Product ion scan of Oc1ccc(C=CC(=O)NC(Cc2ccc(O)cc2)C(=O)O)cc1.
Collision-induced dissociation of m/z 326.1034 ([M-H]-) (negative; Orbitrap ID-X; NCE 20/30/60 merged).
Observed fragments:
[119.0500] 1.00 [C8H7O-]; [206.0451] 0.74 [C10H8NO4-]; [326.1009] 0.58; [282.1118] 0.55 [C17H16NO3-]; [145.0293] 0.43 [C9H5O2-]; [134.0609] 0.32 [C8H8NO-]; [163.0398] 0.25 [C9H7O3-]; [147.0450] 0.24 [C9H7O2-]; [117.0342] 0.20 [C8H5O-]; [146.0608] 0.17 [C9H8NO-]; [41.9982] 0.14 [CNO-]; [162.0559] 0.13 [C9H8NO2-]
